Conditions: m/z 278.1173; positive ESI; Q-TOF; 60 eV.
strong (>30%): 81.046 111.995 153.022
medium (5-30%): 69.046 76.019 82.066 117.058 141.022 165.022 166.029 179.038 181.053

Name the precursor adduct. [M+H]+. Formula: C13H16ClN5. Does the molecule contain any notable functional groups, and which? secondary amine, aniline nitrogen, pyridine, pyrrolidine, imidazole, aryl chloride. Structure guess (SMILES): c1(N2CCC(NCc3ncc[nH]3)C2)ncccc1Cl.
